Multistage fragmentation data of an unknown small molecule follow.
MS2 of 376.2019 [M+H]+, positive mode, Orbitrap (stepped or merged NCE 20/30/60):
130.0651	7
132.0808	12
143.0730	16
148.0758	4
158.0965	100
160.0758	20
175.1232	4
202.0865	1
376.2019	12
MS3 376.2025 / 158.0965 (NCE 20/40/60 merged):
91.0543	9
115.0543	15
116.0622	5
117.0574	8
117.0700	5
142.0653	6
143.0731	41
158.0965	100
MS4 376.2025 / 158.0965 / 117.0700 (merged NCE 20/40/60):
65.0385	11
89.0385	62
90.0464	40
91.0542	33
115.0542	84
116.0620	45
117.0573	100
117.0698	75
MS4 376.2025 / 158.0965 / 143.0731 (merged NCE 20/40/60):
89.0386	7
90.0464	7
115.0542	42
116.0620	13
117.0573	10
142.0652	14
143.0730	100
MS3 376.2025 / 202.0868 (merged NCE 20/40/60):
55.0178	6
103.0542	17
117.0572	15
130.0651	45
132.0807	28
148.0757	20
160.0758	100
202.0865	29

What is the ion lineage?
C23H26N3O2+, minus C12H14N2O2 gives C11H12N+, minus C2H3N gives C9H9+
C23H26N3O2+, minus C12H14N2O2 gives C11H12N+, minus CH3 gives C10H9N+
C23H26N3O2+, minus C11H14N2 gives C12H12NO2+
Formula	C23H25N3O2
Smiles	COc1cccc2ccn(CCC(=O)NCCc3cn(C)c4ccccc34)c12
Name	3-(7-methoxy-1H-indol-1-yl)-N-[2-(1-methyl-1H-indol-3-yl)ethyl]propanamide
